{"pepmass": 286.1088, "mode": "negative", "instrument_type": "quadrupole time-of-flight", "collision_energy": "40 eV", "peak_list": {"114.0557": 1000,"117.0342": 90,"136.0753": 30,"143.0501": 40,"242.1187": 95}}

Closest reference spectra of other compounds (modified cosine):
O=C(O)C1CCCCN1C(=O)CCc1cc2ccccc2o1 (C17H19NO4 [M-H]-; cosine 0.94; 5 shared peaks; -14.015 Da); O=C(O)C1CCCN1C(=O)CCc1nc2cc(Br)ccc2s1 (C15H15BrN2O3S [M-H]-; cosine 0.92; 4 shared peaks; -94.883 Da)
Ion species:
[M-H]-
Top-ranked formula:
C16H17NO4
SMILES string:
O=C(O)C1CCCN1C(=O)CCc1cc2ccccc2o1
